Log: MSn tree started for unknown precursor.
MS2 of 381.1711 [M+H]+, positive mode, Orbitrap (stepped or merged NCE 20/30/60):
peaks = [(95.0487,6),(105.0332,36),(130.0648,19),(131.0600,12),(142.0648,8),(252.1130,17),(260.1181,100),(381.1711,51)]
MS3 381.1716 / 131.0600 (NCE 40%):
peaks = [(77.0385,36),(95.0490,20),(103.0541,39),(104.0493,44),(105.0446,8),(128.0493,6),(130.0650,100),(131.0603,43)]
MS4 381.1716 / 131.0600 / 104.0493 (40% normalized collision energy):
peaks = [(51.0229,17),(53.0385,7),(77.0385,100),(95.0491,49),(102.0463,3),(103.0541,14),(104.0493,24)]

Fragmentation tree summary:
C24H21N4O+, minus C16H14N2O gives C8H7N2+, minus CHN gives C7H6N+
{"formula": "C24H20N4O", "smiles": "O=C(NC(Cc1c[nH]c2ccccc12)c1nc2ccccc2[nH]1)c1ccccc1"}
